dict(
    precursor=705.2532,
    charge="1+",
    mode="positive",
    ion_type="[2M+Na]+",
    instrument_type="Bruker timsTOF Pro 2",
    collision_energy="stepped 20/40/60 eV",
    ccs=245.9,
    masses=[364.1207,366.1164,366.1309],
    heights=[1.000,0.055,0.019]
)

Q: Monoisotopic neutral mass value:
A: 341.1310
Q: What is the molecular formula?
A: C17H19N5OS
